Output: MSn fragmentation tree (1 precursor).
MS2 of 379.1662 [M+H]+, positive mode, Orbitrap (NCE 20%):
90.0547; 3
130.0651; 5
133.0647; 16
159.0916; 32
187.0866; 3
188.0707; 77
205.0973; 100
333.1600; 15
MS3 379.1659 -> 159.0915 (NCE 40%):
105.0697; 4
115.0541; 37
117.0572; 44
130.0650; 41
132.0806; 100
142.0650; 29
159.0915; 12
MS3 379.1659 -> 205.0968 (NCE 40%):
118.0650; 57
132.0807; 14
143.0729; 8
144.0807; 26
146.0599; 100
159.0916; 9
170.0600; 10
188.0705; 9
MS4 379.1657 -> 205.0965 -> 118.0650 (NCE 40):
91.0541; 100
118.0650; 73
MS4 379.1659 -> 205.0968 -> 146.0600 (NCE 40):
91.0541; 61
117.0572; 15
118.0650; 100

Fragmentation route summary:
C22H23N2O4+ -(C12H12O4)-> C10H11N2+
C22H23N2O4+ -(C11H10O2)-> C11H13N2O2+ -(C3H5NO2)-> C8H8N+
C22H23N2O4+ -(C11H10O2)-> C11H13N2O2+ -(C2H5NO)-> C9H8NO+
Question: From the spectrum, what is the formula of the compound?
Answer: C22H22N2O4
Question: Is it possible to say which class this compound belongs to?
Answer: Organic acids and derivatives > Carboxylic acids and derivatives
Question: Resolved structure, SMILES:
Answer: O=C(CCc1ccc2c(c1)CCO2)NC(Cc1c[nH]c2ccccc12)C(=O)O
